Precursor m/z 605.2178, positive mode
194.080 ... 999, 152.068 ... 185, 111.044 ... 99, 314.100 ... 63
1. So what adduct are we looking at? [2M+Na]+
2. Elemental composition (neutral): C12H21NO5S
3. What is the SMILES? CC(C)(C)S(=O)(=O)CC(=O)N1CCC(C(=O)O)CC1
4. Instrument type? Bruker timsTOF Pro 2
5. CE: 60 eV
6. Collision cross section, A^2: 227.2
